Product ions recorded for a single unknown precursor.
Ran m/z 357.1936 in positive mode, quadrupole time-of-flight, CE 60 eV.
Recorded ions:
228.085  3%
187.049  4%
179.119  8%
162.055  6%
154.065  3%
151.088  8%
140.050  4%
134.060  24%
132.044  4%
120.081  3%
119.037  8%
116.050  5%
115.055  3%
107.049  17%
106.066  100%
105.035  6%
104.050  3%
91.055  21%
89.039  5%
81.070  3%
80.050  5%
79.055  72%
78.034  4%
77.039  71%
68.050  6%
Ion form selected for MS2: [M+H]+
Write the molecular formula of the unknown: C19H24N4O3
Inferred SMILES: CCc1nnc(C2CCCN(C(=O)c3cc(C4CC4)[nH]c(=O)c3)C2C)o1
